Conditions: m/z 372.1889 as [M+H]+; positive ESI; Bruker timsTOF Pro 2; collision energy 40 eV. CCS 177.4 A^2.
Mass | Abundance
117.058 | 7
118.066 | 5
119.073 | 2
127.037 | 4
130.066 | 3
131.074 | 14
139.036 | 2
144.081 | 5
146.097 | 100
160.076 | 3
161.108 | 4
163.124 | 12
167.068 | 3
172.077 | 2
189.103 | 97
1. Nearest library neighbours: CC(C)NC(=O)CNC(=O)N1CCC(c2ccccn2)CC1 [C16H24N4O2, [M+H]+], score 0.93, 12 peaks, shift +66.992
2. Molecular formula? C21H23F2N3O
3. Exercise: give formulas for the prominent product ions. 189.103 C11H13N2O+, 167.068 C10H9F2+, 160.076 C10H10NO+, 127.037 C7H5F2+
4. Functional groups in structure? urea; benzene ring; pyridine; piperidine; aryl fluoride
5. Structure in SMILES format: O=C(NCC1(c2ccc(F)cc2F)CC1)N1CCC(c2ccccn2)CC1
6. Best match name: N-{[1-(2,4-difluorophenyl)cyclopropyl]methyl}-4-(pyridin-2-yl)piperidine-1-carboxamide
